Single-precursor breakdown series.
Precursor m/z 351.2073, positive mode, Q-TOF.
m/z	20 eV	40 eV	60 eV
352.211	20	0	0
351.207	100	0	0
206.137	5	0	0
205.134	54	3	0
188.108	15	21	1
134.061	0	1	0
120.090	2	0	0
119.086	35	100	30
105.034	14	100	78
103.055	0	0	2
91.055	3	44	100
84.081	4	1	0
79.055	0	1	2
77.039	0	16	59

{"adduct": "[M+H]+", "fragments": "205.134 C12H17N2O+, 188.108 C12H14NO+, 119.086 C9H11+, 105.034 C7H5O+, 77.039 C6H5+", "formula": "C22H26N2O2", "smiles": "CC(C)(C(=O)NC1CCN(C(=O)c2ccccc2)CC1)c1ccccc1"}
